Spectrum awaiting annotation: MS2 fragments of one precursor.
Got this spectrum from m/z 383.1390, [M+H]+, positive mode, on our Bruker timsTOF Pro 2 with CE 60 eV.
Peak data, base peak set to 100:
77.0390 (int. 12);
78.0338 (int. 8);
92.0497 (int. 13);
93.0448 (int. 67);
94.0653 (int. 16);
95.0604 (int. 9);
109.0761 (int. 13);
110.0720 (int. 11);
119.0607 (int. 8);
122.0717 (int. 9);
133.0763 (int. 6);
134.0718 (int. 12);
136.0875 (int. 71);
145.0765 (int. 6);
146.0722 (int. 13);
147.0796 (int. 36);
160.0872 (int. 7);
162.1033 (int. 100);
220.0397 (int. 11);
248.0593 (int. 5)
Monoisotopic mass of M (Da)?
382.1309
Ion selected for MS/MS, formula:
C19H20ClN6O+
Which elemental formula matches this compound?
C19H19ClN6O
Can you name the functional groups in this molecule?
benzene ring; piperazine; pyrimidine; aryl chloride
Which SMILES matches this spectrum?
Cc1ccnc(N2CCN(c3cnn(-c4ccccc4)c(=O)c3Cl)CC2)n1
Compound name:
4-chloro-5-[4-(4-methylpyrimidin-2-yl)piperazin-1-yl]-2-phenyl-2,3-dihydropyridazin-3-one
